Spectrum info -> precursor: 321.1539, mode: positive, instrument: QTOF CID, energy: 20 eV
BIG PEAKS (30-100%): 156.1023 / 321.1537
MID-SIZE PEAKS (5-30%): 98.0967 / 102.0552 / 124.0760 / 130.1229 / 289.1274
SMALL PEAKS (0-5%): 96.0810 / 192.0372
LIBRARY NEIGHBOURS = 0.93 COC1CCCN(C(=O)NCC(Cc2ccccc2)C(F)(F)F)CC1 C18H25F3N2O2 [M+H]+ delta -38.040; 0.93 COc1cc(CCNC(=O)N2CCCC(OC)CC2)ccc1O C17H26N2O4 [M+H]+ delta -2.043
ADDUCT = [M+H]+
FORMULA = C13H19F3N4O2
GROUPS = methoxy; urea; piperidine; pyrazole; trifluoromethyl
SMILES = COCC1CCCN(C(=O)Nc2cnn(CC(F)(F)F)c2)C1
